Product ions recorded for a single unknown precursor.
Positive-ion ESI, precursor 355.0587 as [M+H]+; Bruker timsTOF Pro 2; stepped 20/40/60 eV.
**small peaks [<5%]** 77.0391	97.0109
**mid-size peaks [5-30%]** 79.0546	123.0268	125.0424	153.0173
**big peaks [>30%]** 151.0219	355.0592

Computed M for [M+H]+: 355.0587 - 1.0073 = 354.0514
formula_candidates=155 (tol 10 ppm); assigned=C15H15FN2O3S2; error=+1.7 ppm; rdbe=9
Explained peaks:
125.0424 C7H9S+, loss of C8H7FN2O3S
123.0268 C7H7S+, loss of C8H9FN2O3S
97.0109 C5H5S+, loss of C10H11FN2O3S
Substructure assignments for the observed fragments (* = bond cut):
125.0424 *c1cc2c(s1)CCC2
123.0268 *c1cc2c(s1)CCC2
The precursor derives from N-(4-fluoro-3-methanesulfonamidophenyl)-4H,5H,6H-cyclopenta[b]thiophene-2-carboxamide (C15H15FN2O3S2), SMILES CS(=O)(=O)Nc1cc(NC(=O)c2cc3c(s2)CCC3)ccc1F.
